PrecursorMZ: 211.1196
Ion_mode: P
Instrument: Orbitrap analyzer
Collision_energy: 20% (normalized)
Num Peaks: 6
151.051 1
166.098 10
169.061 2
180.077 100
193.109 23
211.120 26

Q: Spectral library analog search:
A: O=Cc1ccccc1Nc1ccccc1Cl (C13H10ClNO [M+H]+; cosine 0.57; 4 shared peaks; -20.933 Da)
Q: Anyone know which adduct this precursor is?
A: [M+H]+
Q: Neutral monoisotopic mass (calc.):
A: 210.1117
Q: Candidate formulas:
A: C6H15FN4O3 (-2.4 ppm), C9H14N4O2 (+3.1 ppm), C7H19N2O3P (-4.8 ppm)
Q: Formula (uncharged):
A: C9H14N4O2
Q: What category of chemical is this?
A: Organic acids and derivatives > Carboxylic acids and derivatives > Carboxylic acid derivatives
Q: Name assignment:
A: Etimizol
Q: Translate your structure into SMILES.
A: CCn1cnc(C(=O)NC)c1C(=O)NC
